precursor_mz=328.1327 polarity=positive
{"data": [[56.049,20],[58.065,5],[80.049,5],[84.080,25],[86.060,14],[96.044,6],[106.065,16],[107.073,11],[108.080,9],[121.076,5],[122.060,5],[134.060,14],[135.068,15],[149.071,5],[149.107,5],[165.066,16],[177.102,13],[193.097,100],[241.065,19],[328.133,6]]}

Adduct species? [M+H]+. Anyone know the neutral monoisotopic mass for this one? 327.1253. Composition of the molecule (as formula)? C14H21N3O4S. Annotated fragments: 241.065 C10H13N2O3S+; 84.080 C5H10N+; 56.049 C3H6N+. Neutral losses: C4H9NO (morpholine) to 241.065. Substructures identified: lactam, sulfonamide, morpholine. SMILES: C1(=O)c2cc(S(=O)(=O)N3CCOCC3)cn2CCCN1CC. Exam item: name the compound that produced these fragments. 2-ETHYL-8-(MORPHOLINE-4-SULFONYL)-1H,2H,3H,4H,5H-PYRROLO[1,2-A][1,4]DIAZEPIN-1-ONE. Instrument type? Orbitrap ID-X. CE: NCE 60.
